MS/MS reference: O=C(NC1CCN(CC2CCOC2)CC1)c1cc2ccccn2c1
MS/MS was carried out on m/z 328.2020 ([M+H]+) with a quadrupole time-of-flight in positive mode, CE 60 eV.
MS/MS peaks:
89.039; 21
98.097; 4
116.050; 100
144.045; 53
CCS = 183.8
